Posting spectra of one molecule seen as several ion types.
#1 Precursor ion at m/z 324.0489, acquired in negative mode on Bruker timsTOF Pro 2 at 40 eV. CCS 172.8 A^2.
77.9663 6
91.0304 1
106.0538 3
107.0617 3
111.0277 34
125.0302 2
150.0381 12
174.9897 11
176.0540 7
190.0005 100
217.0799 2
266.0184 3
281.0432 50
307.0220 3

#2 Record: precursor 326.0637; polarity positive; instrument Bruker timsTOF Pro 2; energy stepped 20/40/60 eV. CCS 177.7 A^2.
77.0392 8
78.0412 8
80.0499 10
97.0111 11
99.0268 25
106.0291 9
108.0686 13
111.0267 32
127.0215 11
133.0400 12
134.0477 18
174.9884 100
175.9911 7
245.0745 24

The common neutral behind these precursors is 325.0562 from 324.0489 as [M-H]-, 325.0564 from 326.0637 as [M+H]+.
1. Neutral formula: C13H15N3O3S2
2. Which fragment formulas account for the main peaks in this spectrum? from the [M+H]+ precursor, 174.9884 C6H7O2S2+, 134.0477 C7H6N2O+, 111.0267 C6H7S+, 108.0686 C6H8N2+, 99.0268 C5H7S+
3. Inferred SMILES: c1cc(CC)sc1S(=O)(=O)Nc1cccc(NC(N)=O)c1
